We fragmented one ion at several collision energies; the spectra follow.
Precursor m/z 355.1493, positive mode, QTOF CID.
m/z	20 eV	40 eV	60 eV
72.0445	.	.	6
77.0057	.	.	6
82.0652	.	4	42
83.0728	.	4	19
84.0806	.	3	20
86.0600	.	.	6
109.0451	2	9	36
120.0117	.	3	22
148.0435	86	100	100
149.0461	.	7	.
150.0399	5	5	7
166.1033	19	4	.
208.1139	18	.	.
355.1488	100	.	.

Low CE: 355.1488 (C17H24FN2O3S+) most intense. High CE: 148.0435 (C5H10NO2S+) most intense.
Adduct	[M+H]+
Fragments	208.1139 C12H15FNO+; 166.1033 C10H13FN+; 148.0435 C5H10NO2S+; 120.0117 C3H6NO2S+; 109.0451 C7H6F+; 84.0806 C5H10N+; 83.0728 C5H9N+; 82.0652 C5H8N+
Formula	C17H23FN2O3S
Smiles	C(=O)(CC1CS(=O)(=O)CCN1C)N(Cc1ccccc1F)C1CC1
